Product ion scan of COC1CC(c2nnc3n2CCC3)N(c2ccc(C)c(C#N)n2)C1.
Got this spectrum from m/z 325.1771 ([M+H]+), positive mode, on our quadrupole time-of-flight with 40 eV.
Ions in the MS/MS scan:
**dominant** 184.088 [C11H10N3+]
**intermediate** 216.114 [C12H14N3O+]; 110.072 [C5H8N3+]
**minor** 157.077 [C10H9N2+]
